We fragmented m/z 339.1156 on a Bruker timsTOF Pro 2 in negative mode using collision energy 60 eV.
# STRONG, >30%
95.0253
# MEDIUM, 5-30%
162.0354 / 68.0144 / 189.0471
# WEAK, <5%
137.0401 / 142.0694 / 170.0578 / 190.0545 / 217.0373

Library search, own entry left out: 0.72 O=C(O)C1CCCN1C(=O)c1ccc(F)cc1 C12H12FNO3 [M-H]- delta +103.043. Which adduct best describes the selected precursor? [M-H]-. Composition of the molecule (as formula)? C19H17FN2O3. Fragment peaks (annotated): 189.0471 C10H6FN2O-, 95.0253 C4H3N2O-, 68.0144 C3H2NO-. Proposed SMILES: O=C(Cc1coc(-c2ccc(F)cc2)n1)NC(CO)c1ccccc1.
